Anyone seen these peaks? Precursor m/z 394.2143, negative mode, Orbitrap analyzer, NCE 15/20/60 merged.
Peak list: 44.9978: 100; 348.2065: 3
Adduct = [M+HCOO]-
Neutral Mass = 349.2154
Fragments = 348.2065 C22H26N3O-
Neutral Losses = CH2O2 (formic acid from the adduct) to 348.2065
Formula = C22H27N3O
Smiles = CC(NC(=O)CC1CC2CCC(C1)N2)c1ccc(-c2ccncc2)cc1
